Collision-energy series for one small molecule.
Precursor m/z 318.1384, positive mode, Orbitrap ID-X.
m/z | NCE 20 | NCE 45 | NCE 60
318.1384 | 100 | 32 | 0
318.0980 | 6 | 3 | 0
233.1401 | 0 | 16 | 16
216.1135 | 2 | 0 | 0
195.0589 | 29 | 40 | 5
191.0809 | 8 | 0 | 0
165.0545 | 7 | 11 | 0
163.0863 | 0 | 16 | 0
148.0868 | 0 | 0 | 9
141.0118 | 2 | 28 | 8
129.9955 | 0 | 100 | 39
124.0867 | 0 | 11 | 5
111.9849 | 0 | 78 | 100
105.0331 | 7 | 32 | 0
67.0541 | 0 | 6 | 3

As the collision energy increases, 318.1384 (C15H20N5OS+) gives way to 111.9849 (C4H2NOS+) as the dominant ion.
1. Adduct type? [M+H]+
2. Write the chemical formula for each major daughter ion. 233.1401 C12H17N4O+, 195.0589 C9H11N2OS+, 141.0118 C5H5N2OS+, 124.0867 C6H10N3+, 111.9849 C4H2NOS+
3. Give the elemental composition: C15H19N5OS
4. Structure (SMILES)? Cc1cnc(N(C)C2CCCN(C(=O)c3cscn3)C2)nc1
